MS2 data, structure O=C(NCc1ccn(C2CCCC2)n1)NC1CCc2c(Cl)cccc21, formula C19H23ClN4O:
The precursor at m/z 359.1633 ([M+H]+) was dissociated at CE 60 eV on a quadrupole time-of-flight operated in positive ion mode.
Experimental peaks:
x=69.071, intensity=2, id=C5H9+; x=81.045, intensity=100, id=C4H5N2+; x=83.061, intensity=3, id=C4H7N2+; x=115.055, intensity=22, id=C9H7+; x=116.062, intensity=29, id=C9H8+; x=149.108, intensity=14, id=C9H13N2+; x=151.031, intensity=15, id=C9H8Cl+
CCS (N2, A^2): 189.3
